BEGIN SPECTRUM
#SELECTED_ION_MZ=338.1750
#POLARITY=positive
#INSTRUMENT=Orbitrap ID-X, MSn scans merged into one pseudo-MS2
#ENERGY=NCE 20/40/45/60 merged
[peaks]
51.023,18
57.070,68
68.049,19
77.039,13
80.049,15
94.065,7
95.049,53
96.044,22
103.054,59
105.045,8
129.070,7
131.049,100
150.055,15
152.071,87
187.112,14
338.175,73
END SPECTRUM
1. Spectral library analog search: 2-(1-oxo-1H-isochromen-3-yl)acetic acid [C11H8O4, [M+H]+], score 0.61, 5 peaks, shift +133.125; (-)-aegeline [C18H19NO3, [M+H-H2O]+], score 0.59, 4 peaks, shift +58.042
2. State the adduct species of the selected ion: [M+H]+
3. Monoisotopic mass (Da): 337.1678
4. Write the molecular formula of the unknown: C21H23NO3
5. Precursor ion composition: C21H24NO3+
6. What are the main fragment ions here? 152.071 C8H10NO2+, 131.049 C9H7O+, 57.070 C4H9+
7. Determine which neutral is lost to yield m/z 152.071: C13H14O
8. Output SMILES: CC(C)(C)c1ccc(C=CC(=O)Nc2ccc3c(c2)OCCO3)cc1
